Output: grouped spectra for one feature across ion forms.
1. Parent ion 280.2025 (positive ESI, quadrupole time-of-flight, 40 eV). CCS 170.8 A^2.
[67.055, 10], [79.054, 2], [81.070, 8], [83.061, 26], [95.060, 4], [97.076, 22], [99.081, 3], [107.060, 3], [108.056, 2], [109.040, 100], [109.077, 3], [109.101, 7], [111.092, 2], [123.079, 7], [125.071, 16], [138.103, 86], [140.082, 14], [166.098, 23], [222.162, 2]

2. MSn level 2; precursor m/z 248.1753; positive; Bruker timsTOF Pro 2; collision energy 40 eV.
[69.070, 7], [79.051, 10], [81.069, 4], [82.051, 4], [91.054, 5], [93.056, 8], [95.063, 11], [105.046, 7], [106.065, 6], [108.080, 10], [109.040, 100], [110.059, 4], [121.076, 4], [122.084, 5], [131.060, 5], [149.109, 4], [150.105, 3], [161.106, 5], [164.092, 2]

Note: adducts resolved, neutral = 279.1952 from 280.2025 as [M+H]+; 279.1942 from 248.1753 as [M+H-CH3OH]+.
Q: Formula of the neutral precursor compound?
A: C15H25N3O2
Q: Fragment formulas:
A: from the [M+H-CH3OH]+ precursor, 110.059 C6H8NO+; 109.040 C5H5N2O+; 93.056 C6H7N+; 91.054 C7H7+; 69.070 C5H9+
Q: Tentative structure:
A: CCC1(CC)C(OC)CC1N(C)C(=O)c1ccnn1C
